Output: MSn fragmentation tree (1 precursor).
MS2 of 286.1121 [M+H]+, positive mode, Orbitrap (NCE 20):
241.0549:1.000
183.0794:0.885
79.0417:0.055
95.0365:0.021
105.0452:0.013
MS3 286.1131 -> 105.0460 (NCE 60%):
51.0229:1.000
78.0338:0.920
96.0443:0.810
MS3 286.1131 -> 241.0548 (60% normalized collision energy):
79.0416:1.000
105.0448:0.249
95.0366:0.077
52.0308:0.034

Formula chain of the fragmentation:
C14H16N5S+ -(C2H7N)-> C12H9N4S+
FORMULA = C14H15N5S
NAME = Dp44mT
SMILES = CN(C)C(=S)NN=C(c1ccccn1)c1ccccn1
